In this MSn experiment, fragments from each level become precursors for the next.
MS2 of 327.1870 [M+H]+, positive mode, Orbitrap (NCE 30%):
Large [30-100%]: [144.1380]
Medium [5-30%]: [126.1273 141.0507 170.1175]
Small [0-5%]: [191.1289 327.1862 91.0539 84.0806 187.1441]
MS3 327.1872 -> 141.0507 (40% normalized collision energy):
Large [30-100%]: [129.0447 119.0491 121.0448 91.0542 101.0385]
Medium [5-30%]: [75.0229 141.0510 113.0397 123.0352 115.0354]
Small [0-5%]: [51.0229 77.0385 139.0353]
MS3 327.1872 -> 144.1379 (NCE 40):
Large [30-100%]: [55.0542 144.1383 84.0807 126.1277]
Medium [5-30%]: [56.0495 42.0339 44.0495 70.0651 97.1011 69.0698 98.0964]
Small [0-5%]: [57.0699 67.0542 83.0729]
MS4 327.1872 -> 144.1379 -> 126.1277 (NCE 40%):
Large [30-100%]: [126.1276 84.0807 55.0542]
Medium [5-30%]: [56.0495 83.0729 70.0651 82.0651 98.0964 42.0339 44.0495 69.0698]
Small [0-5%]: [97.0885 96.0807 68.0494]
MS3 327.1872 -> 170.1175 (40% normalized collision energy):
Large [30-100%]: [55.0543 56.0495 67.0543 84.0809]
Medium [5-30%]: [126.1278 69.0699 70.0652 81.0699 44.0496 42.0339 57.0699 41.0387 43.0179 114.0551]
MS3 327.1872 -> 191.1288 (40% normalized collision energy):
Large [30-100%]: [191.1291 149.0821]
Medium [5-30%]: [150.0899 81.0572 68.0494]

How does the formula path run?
C17H25F2N2O2+ -(C9H18N2O2)-> C8H7F2+
C17H25F2N2O2+ -(C9H7F2NO)-> C8H18NO+ -(H2O)-> C8H16N+
C17H25F2N2O2+ -(C8H9F2N)-> C9H16NO2+
Question: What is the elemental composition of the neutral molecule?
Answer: C17H24F2N2O2
Question: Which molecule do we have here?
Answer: N-[(1R)-1-(2,4-difluorophenyl)ethyl]-4-ethyl-4-(hydroxymethyl)piperidine-1-carboxamide
Question: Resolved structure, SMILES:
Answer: CCC1(CO)CCN(C(=O)NC(C)c2ccc(F)cc2F)CC1
